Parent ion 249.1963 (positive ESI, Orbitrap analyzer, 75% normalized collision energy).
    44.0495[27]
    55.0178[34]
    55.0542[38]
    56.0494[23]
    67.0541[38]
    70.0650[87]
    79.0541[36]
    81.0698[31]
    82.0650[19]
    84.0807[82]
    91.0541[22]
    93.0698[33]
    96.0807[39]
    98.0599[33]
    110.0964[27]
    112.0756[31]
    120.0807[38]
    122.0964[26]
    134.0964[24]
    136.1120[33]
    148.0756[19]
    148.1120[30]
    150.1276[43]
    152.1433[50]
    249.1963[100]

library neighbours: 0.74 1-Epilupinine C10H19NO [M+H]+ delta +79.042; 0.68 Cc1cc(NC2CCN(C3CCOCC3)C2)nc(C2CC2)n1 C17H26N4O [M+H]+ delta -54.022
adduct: [M+H]+
candidate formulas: C15H24N2O (+0.6 ppm), C12H25FN2O2 (-4.0 ppm)
formula: C15H24N2O
class: Alkaloids and derivatives > Lupin alkaloids > Matrine alkaloids
np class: Alkaloids > Lysine alkaloids > Quinolizidine alkaloids
name: Sophoridine
smiles: C1CC2CN3C(=O)CCCC3C3CCCN(C1)C23
reported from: Sophora flavescens, Sophora alopecuroides, Sophora tonkinensis, Sophora pachycarpa, among others
